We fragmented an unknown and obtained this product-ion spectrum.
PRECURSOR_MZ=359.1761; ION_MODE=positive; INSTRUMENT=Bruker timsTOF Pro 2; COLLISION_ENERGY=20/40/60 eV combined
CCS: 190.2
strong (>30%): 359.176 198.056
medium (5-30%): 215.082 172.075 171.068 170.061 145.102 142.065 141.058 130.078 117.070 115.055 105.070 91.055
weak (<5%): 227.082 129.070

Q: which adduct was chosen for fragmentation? [M+H]+
Which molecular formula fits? C23H22N2O2
Best-matching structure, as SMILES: CC1(Cc2ccccc2)CN(C(=O)c2ccc(Oc3cccnc3)cc2)C1
